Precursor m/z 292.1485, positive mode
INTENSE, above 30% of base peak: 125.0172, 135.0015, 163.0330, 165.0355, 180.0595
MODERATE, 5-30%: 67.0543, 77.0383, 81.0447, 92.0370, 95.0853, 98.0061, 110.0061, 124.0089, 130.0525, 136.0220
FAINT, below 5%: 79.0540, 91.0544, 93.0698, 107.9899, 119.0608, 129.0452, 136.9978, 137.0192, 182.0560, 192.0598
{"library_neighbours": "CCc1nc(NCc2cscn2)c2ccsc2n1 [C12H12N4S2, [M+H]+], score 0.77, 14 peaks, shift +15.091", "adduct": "[M+H]+", "candidate_formulas": "C15H21N3OS (+2.4 ppm), C17H22ClNO (+7.7 ppm), C7H20ClF2N7O (+9.0 ppm); 21 CHNOPSFCl formulas within 10 ppm", "formula": "C15H21N3OS", "precursor_ion": "C15H22N3OS+", "fragments": "192.0598 C9H10N3S+; 180.0595 C8H10N3S+; 163.0330 C8H7N2S+; 135.0015 C6H3N2S+; 95.0853 C7H11+; 93.0698 C7H9+; 77.0383 C6H5+; 67.0543 C5H7+", "rdbe": "7", "groups": "alcohol; thiophene; pyrimidine", "smiles": "CCc1nc(NCC2(CO)CCCC2)c2ccsc2n1", "instrument": "Bruker timsTOF Pro 2", "collision_energy": "60 eV", "ccs": "170.3"}
